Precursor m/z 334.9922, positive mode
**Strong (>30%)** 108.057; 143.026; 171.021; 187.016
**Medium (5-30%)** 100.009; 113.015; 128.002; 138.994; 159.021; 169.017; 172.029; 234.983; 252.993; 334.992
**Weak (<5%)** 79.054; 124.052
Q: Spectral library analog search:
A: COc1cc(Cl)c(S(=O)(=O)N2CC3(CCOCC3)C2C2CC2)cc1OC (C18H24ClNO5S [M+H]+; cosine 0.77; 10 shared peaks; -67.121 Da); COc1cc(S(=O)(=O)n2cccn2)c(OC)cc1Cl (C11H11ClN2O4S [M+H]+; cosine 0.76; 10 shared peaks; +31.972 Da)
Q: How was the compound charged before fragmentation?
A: [M+H]+
Q: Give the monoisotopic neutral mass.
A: 333.9849
Q: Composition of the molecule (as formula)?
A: C11H11ClN2O4S2
Q: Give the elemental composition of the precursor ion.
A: C11H12ClN2O4S2+
Q: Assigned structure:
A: COc1cc(S(=O)(=O)Nc2nccs2)c(OC)cc1Cl
Q: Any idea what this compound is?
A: 4-chloro-2,5-dimethoxy-N-(1,3-thiazol-2-yl)benzenesulfonamide
Q: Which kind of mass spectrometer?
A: Orbitrap ID-X
Q: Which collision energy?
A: 30% (normalized)
